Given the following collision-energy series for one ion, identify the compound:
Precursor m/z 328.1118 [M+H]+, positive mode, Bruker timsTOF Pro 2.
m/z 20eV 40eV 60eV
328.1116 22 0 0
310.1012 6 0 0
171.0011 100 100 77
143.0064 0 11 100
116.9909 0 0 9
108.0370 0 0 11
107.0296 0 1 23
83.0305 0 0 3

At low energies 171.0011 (C8H5ClFO+) dominates the spectrum; 143.0064 (C7H5ClF+) does so at high energies.
Question: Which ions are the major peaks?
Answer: 171.0011 C8H5ClFO+; 143.0064 C7H5ClF+; 108.0370 C7H5F+; 107.0296 C7H4F+
Question: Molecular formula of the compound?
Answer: C16H19ClFNO3
Question: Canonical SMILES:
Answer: Cc1cc(C(=O)N2CCCC(CCC(=O)O)C2)c(Cl)cc1F
